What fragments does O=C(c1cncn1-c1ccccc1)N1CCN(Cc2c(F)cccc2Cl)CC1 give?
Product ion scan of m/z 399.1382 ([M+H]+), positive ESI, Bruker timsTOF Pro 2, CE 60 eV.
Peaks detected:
mz,intensity,formula
89.039,9,C7H5+
116.050,100,C8H6N+
143.006,17,C7H5ClF+
143.061,22,C9H7N2+
144.045,3,
157.077,3,
171.056,73,C10H7N2O+
Ion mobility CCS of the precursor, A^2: 194.0
